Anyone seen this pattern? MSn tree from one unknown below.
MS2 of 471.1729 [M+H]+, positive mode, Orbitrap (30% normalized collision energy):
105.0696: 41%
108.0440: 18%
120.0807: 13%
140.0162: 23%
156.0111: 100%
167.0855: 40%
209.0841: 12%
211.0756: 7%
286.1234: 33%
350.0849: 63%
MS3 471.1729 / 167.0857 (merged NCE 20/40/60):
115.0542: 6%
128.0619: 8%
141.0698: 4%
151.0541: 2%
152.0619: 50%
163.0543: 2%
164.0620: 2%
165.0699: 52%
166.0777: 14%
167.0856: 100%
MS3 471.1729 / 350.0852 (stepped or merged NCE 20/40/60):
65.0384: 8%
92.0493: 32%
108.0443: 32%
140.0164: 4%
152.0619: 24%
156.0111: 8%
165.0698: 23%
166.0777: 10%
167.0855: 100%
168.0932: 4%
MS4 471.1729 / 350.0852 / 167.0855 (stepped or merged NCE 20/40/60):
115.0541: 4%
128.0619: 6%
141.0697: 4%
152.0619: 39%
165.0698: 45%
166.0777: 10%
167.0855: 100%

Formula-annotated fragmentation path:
C28H27N2O3S+, minus C15H16N2O3S gives C13H11+
C28H27N2O3S+, minus C8H11N gives C20H16NO3S+, minus C7H5NO3S gives C13H11+
{"formula": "C28H26N2O3S", "smiles": "O=C(Nc1ccc(S(=O)(=O)NCCc2ccccc2)cc1)C(c1ccccc1)c1ccccc1"}
